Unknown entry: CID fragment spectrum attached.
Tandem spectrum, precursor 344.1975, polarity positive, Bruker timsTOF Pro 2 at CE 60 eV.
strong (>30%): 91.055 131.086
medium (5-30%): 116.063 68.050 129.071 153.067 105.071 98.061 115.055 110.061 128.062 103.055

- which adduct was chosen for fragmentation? [M+H]+
- Write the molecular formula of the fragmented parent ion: C19H26N3O3+
- Can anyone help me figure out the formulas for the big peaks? 131.086 C10H11+, 116.063 C9H8+, 91.055 C7H7+
- Which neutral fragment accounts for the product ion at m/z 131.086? C9H15N3O3
- Anyone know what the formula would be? C19H25N3O3
- Note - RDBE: 9
- Connectivity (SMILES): Cc1noc(C)c1CNC(=O)N1CCOC(CCc2ccccc2)C1
